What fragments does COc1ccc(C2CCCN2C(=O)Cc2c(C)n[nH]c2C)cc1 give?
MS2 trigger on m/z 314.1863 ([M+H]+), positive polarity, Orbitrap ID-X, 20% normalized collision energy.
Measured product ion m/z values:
major [30-100%]: 314.186 | moderate [5-30%]: 70.065, 137.071, 161.096, 109.076 | minor [0-5%]: 178.122, 233.128
